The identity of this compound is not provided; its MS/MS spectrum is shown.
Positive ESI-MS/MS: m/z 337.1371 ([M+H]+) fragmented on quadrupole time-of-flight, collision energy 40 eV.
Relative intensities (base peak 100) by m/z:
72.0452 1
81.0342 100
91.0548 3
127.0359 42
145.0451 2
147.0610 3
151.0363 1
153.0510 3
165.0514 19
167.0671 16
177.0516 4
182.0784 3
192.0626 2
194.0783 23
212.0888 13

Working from [M+H]+: M = 337.1371 - 1.0073 = 336.1298 Da.
Mass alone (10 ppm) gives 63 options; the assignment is C17H18F2N2O3, error +3.8 ppm, RDBE 9.
Candidate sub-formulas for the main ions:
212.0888 C11H12F2NO+, loss of C6H7NO2
194.0783 C11H10F2N+, loss of C6H9NO3
182.0784 C10H10F2N+, loss of C7H9NO3
177.0516 C11H7F2+, loss of C6H12N2O3
167.0671 C10H9F2+, loss of C7H10N2O3
165.0514 C10H7F2+, loss of C7H12N2O3
127.0359 C7H5F2+, loss of C10H14N2O3
The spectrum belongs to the C17H18F2N2O3 compound O=C(CN1CC(O)CC1c1ccc(F)c(F)c1)NCc1ccco1.
